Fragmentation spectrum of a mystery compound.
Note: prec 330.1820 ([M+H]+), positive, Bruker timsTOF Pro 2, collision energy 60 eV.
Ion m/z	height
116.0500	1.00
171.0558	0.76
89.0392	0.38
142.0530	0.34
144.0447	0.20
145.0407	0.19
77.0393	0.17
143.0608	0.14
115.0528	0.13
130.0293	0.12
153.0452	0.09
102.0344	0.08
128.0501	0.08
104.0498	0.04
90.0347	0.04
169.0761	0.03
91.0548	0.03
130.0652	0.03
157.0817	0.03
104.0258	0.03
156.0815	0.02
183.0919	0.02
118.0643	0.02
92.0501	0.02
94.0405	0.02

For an [M+H]+ ion, the uncharged species has mass 330.1820 - 1.0073 = 329.1747 Da.
Tolerance 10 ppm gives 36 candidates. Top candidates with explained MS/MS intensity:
C18H23N3O3 +2.4 ppm, 95%
C16H20FN7 -5.2 ppm, 63%
C12H24N7O2P +5.5 ppm, 54%
C11H20FN9O2 +7.1 ppm, 55%
C23H23NO -9.8 ppm, 56%
The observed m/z 145.0407 matches C8H5N2O+, which is contained in C18H23N3O3 and absent from C16H20FN7.
Best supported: C18H23N3O3, mass error +2.4 ppm, RDBE 9.
Which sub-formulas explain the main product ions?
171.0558 C10H7N2O+, loss of C8H17NO2
153.0452 C10H5N2+, loss of C8H19NO3
145.0407 C8H5N2O+, loss of C10H19NO2
143.0608 C9H7N2+, loss of C9H17NO3
142.0530 C9H6N2+, loss of C9H18NO3
116.0500 C8H6N+, loss of C10H18N2O3
77.0393 C6H5+, loss of C12H19N3O3; phenyl
So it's COCC1CN(C(=O)c2ccnn2-c2ccccc2)CC(C)(C)O1, which fits C18H23N3O3.
